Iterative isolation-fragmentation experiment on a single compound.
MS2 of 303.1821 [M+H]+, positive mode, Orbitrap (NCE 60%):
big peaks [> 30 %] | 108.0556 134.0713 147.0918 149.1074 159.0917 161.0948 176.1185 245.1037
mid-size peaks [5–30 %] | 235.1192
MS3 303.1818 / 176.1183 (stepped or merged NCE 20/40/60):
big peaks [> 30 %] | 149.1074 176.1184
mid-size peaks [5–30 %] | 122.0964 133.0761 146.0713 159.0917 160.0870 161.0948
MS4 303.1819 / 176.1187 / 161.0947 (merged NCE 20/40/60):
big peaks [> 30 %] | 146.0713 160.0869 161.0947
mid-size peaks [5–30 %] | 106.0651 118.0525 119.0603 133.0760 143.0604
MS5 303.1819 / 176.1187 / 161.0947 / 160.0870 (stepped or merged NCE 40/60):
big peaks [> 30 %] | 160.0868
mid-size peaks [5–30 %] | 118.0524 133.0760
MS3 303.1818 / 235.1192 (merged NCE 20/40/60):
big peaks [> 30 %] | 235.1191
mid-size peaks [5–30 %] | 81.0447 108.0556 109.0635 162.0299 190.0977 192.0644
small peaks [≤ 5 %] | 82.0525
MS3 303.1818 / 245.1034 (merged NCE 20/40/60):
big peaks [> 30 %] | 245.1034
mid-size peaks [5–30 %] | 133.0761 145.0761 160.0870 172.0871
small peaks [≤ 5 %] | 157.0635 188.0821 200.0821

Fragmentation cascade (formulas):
C16H23N4O2+, minus C6H9NO2 gives C10H14N3+, minus CH3 gives C9H11N3+, minus H gives C9H10N3+
C16H23N4O2+, minus C5H8 gives C11H15N4O2+
C16H23N4O2+, minus C4H10 gives C12H13N4O2+
FORMULA	C16H22N4O2
CLASS	Organic acids and derivatives > Carboxylic acids and derivatives > Amino acids, peptides, and analogues
NAME	Aurantiamine
SMILES	[nH]1cnc(C=C2NC(=O)C(C(C)C)NC2=O)c1C(C)(C)C=C
